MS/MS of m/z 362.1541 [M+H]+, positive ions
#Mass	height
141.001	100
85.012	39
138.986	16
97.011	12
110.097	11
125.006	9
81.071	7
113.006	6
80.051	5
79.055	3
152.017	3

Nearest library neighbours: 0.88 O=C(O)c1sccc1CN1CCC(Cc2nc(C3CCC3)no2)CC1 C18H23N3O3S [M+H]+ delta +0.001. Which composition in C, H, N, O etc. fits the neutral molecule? C18H23N3O3S. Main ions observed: 141.001 C6H5O2S+, 138.986 C6H3O2S+, 85.012 C4H5S+. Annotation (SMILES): CC(C)c1noc(C23CCCC2CN(Cc2ccsc2C(=O)O)C3)n1. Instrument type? Bruker timsTOF Pro 2. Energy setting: 60 eV. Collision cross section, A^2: 181.4.
